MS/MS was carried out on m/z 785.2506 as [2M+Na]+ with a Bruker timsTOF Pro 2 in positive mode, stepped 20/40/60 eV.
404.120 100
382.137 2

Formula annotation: C18H18F3N3O3.
